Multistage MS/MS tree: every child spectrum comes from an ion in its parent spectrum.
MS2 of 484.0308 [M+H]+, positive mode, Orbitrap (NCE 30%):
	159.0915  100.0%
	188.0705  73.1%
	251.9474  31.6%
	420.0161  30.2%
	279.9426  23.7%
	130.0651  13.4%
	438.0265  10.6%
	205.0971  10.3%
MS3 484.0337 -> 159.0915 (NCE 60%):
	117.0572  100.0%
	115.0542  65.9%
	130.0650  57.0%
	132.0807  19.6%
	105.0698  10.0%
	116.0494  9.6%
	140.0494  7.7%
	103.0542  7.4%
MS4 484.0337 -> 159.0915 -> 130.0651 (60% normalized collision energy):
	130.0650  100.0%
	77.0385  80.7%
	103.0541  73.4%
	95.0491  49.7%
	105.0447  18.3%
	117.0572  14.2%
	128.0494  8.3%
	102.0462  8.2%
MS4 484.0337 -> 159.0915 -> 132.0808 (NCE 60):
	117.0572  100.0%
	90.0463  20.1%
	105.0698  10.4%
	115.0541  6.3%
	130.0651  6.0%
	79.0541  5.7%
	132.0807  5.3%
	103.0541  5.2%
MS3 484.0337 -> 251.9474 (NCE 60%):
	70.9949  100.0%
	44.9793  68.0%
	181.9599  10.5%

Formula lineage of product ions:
C22H19BrN3O3S+ -(C12H8BrNO3S)-> C10H11N2+ -(CH3N)-> C9H8N+
C22H19BrN3O3S+ -(C12H8BrNO3S)-> C10H11N2+ -(CHN)-> C9H10N+
C22H19BrN3O3S+ -(C12H12N2O3)-> C10H7BrNS+
formula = C22H18BrN3O3S
smiles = O=C(Cc1csc(-c2cccc(Br)c2)n1)NC(Cc1c[nH]c2ccccc12)C(=O)O
